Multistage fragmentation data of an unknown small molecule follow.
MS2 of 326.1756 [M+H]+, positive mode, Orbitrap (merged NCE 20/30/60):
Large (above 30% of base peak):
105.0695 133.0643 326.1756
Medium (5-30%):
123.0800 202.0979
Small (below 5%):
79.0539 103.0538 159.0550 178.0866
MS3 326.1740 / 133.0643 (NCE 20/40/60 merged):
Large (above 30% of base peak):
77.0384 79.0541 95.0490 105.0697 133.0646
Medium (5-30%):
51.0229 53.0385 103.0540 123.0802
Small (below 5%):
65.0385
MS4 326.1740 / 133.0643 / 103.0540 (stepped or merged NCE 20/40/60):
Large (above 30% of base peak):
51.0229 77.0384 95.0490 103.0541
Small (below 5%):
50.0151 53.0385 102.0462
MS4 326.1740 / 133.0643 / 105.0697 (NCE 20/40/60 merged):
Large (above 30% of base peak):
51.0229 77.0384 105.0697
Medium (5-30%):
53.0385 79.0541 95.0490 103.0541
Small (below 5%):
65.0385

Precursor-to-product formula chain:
C20H24NO3+, minus C11H15NO2 gives C9H9O+, minus CH2O gives C8H7+
C20H24NO3+, minus C11H15NO2 gives C9H9O+, minus CO gives C8H9+
formula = C20H23NO3
smiles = COc1cc2c(cc1OC)CN(C(=O)c1cccc(C)c1C)CC2
